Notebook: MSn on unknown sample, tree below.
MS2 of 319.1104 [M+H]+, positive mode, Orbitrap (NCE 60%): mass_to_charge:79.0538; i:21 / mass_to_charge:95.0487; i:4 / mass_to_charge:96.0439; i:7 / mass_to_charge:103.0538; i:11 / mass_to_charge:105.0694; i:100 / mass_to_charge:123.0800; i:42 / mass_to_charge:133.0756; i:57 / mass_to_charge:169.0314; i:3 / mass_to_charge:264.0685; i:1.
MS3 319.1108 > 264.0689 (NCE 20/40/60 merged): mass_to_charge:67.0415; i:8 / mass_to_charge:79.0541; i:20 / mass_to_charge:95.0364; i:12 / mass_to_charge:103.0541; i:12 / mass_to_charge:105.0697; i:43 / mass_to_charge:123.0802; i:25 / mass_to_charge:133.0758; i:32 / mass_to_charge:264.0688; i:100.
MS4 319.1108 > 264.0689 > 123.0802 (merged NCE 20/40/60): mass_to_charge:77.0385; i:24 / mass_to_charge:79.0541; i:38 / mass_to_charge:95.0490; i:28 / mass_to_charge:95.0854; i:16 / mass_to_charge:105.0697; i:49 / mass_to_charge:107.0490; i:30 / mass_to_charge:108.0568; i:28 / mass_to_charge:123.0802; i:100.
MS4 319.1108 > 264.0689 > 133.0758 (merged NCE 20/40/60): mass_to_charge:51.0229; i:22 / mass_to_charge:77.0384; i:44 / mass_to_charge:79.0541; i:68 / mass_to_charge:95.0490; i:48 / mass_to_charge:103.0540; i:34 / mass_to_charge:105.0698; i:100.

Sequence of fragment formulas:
C16H19N2O3S+ -(C3H5N)-> C13H14NO3S+
1. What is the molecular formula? C16H18N2O3S
2. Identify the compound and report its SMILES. Cc1ccc(S(=O)(=O)N2CC(Oc3cccnc3)C2)cc1C
3. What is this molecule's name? 3-{[1-(3,4-dimethylbenzenesulfonyl)azetidin-3-yl]oxy}pyridine
